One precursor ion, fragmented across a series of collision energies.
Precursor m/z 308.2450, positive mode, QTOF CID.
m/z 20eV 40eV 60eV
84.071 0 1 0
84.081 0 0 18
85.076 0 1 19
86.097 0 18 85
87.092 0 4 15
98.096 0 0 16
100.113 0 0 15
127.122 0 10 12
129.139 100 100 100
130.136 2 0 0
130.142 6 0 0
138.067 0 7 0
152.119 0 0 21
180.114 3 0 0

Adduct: [M+H]+
Fragments: 152.119 C8H14N3+, 129.139 C7H17N2+, 127.122 C7H15N2+, 100.113 C6H14N+, 98.096 C6H12N+, 87.092 C4H11N2+, 86.097 C5H12N+, 85.076 C4H9N2+
Formula: C16H29N5O
Smiles: CCCN1CCN(C(=O)Nc2c(C)nn(C(C)C)c2C)CC1
